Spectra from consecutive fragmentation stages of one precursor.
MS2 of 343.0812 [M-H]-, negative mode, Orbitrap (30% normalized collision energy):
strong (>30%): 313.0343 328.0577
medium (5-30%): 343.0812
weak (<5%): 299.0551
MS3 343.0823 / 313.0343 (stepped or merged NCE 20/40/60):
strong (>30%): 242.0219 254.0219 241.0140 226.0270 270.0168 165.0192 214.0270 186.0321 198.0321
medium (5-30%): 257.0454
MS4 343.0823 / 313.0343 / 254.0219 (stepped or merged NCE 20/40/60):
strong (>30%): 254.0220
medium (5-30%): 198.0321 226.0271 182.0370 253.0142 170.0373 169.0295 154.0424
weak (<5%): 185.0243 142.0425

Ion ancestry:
C18H15O7-, minus C2H6 gives C16H9O7-
{"formula": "C18H16O7", "class": "Phenylpropanoids and polyketides > Flavonoids", "name": "Ayanin", "smiles": "COc1cc(O)c2c(=O)c(OC)c(-c3ccc(OC)c(O)c3)oc2c1", "reported_from": "Melicope semecarpifolia, Kaempferia parviflora and others"}
